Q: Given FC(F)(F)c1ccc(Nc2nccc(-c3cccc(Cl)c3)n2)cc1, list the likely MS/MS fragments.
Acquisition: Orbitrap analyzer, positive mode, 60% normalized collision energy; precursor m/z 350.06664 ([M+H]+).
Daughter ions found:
{"ms2": [[137.01521, 89], [189.02156, 97, "C10H6ClN2+"], [213.06373, 40], [218.05281, 100, "C11H6F2N3+"], [280.06439, 44, "C16H11ClN3+"], [330.06104, 36, "C17H11ClF2N3+"], [350.06718, 36, "C17H12ClF3N3+"]]}
